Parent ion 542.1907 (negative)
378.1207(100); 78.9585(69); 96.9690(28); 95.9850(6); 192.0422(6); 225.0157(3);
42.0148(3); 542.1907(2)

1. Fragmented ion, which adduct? [M-H]-
2. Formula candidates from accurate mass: C23H34N3O10P (-0.4 ppm), C21H31ClF5N7S (+1.7 ppm), C17H30F5N5O9 (+3.0 ppm); 222 CHNOPSFCl formulas within 5 ppm
3. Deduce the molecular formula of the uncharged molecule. C23H34N3O10P
4. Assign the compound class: Amino acids, peptides, and analogues
5. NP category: Amino acids and Peptides; Small peptides
6. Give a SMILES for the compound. CC(C)CC(NP(=O)(O)OC1OC(C)C(O)C(O)C1O)C(=O)NC(Cc1c[nH]c2ccccc12)C(=O)O
7. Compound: phosphoramidon
8. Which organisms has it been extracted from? Streptomyces tanashiensis, Streptomyces mozunensis
9. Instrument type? Orbitrap ID-X
10. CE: NCE 30%
